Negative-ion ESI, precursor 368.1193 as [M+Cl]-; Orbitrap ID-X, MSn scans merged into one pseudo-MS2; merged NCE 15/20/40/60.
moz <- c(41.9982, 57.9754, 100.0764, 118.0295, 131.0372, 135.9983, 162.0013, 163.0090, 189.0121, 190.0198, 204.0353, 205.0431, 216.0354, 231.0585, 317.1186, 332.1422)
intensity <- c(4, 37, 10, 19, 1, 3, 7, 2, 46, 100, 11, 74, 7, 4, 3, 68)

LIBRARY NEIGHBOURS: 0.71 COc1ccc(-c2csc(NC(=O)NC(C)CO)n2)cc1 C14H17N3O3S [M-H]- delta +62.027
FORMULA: C17H23N3O2S
PRECURSOR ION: C17H23ClN3O2S-
NEUTRAL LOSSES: ClH (hydrogen chloride) to 332.1422
DIAGNOSTIC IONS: 41.9982 = cyanate
SMILES: COc1ccc(-c2cnc(SCCNC(=O)C(C)(C)C)[nH]2)cc1
